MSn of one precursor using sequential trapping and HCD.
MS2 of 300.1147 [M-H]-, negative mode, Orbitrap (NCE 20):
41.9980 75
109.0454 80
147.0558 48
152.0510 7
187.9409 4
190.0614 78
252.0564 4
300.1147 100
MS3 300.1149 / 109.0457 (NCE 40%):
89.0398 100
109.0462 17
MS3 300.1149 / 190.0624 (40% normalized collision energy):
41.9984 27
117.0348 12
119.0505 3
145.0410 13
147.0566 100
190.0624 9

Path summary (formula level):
C16H15FN3O2-, minus C9H9N3O2 gives C7H6F-
C16H15FN3O2-, minus C7H7F gives C9H8N3O2-
Formula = C16H16FN3O2
Smiles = O=C(Cc1cccc(F)c1)NC1CCc2n[nH]c(=O)cc2C1
Name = 2-(3-fluorophenyl)-N-(3-oxo-2,3,5,6,7,8-hexahydrocinnolin-6-yl)acetamide
